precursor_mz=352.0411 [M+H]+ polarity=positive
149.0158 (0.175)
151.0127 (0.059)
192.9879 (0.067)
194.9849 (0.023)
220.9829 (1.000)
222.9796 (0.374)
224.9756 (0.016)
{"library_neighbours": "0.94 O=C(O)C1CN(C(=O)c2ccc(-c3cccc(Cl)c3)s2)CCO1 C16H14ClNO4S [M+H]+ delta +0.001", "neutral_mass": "351.0332", "candidate_formulas": "C16H14ClNO4S (+1.8 ppm), C14H16ClF2NOS2 (+2.4 ppm), C14H10F5NO2S (-4.0 ppm), C10H9N9O2S2 (+5.0 ppm); 118 CHNOPSFCl formulas within 10 ppm", "formula": "C16H14ClNO4S", "fragments": "220.9829 C11H6ClOS+, 192.9879 C10H6ClS+", "smiles": "O=C(O)C1CN(C(=O)c2ccc(-c3ccc(Cl)cc3)s2)CCO1", "instrument": "Bruker timsTOF Pro 2", "collision_energy": "40 eV", "ccs": "180.2"}
